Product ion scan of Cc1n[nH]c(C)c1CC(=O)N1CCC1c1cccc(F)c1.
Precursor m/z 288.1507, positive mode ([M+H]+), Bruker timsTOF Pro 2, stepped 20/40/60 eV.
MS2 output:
up to 5%: [68.050 [C4H6N+] / 69.058 [C4H7N+] / 115.054 [C9H7+] / 135.061 [C9H8F+]]
5 to 30%: [137.071 [C7H9N2O+]]
over 30%: [109.076 [C6H9N2+] / 166.098 [C8H12N3O+] / 288.151 [C16H19FN3O+]]
